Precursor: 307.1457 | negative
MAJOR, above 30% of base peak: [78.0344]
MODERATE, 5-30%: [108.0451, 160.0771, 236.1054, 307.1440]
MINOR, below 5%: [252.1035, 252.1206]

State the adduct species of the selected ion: [M-H]-
Formula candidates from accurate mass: C19H20N2O2 (+1.6 ppm), C9H18F2N8O2 (+2.9 ppm), C11H24N4O4S (+3.7 ppm), C11H25ClN6S (-6.5 ppm), C15H26ClFO3 (-8.0 ppm); 26 CHNOPSFCl formulas within 10 ppm
Give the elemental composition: C19H20N2O2
Composition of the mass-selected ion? C19H19N2O2-
Connectivity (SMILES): O=C(NC1CCOC1c1cccnc1)c1ccc2c(c1)CCC2
Instrument: Bruker timsTOF Pro 2
Energy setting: 40 eV
CCS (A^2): 181.8
